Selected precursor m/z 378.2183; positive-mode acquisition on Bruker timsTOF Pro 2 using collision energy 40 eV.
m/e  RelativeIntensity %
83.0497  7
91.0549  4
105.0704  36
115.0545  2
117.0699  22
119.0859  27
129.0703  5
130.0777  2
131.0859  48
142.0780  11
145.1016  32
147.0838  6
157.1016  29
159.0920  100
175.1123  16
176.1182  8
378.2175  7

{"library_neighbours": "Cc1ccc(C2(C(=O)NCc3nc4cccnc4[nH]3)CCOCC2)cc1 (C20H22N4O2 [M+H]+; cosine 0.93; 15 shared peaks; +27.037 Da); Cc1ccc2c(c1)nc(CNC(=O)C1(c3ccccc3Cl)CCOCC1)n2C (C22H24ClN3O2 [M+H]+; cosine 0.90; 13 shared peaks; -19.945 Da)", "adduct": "[M+H]+", "candidate_formulas": "C14H29FN7O2P (+1.6 ppm), C23H27N3O2 (+1.8 ppm), C18H27F4N3O (+5.3 ppm), C20H31N3O2S (-7.1 ppm), C21H26F3N3 (+8.3 ppm); 43 CHNOPSFCl formulas within 10 ppm", "formula": "C23H27N3O2", "fragments": "159.0920 C10H11N2+; 131.0859 C10H11+; 105.0704 C8H9+", "smiles": "Cc1ccc2c(c1)nc(CNC(=O)C1(c3ccccc3C)CCOCC1)n2C", "name": "N-[(1,5-dimethyl-1H-1,3-benzodiazol-2-yl)methyl]-4-(2-methylphenyl)oxane-4-carboxamide"}
